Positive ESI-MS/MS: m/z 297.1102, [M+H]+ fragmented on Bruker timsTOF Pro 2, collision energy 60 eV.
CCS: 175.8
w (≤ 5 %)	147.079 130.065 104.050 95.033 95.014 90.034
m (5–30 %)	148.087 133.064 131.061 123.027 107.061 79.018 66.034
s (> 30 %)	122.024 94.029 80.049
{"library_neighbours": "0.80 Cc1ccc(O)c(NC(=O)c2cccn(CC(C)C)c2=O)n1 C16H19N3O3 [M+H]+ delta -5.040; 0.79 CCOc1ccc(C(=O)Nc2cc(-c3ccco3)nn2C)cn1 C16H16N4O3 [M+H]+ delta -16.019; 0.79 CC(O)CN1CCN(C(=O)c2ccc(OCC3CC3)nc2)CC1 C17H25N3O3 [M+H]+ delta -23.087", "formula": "C14H12N6O2", "fragments": "122.024 C6H4NO2+, 104.050 C7H6N+, 94.029 C5H4NO+, 90.034 C6H4N+, 80.049 C5H6N+, 79.018 C5H3O+, 66.034 C4H4N+", "groups": "amide; benzene ring; pyridine", "smiles": "Cc1nnnn1-c1cccc(NC(=O)c2ccc(=O)[nH]c2)c1", "name": "6-hydroxy-N-[3-(5-methyl-1H-1,2,3,4-tetrazol-1-yl)phenyl]pyridine-3-carboxamide"}
